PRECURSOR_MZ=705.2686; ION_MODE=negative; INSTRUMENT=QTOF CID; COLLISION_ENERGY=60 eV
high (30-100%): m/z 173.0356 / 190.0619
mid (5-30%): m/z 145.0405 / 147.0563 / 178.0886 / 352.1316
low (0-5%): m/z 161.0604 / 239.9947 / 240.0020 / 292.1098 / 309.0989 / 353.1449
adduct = [2M-H]-
formula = C19H19N3O4
fragments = 190.0619 C9H8N3O2-; 173.0356 C9H5N2O2-; 145.0405 C8H5N2O-
groups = carboxylic acid; amide; benzene ring; imidazole
smiles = Cc1ccc(C(CC(=O)O)NC(=O)Cn2c(=O)[nH]c3ccccc32)cc1
